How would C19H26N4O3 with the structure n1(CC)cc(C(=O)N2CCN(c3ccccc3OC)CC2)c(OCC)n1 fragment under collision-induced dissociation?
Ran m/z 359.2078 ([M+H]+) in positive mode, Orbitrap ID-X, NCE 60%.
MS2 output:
M/Z	Abund	annotation
139.050	100	C6H7N2O2+
111.018	48
167.081	35	C8H11N2O2+
157.060	29
139.086	6	C7H11N2O+
